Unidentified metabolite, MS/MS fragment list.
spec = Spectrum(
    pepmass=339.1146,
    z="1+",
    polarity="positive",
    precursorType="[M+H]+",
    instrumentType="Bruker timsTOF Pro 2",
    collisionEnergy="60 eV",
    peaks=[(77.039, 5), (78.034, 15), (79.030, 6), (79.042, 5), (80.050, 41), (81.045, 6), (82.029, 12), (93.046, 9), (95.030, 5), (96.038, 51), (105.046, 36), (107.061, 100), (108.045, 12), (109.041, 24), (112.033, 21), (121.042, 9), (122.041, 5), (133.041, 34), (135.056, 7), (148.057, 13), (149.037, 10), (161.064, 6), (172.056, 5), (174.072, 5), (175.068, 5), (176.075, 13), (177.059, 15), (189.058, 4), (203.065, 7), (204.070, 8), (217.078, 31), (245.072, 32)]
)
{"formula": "C19H15FN2O3", "smiles": "O=C(COc1ccccc1)Nc1ccc(Oc2ccc(F)cc2)nc1"}
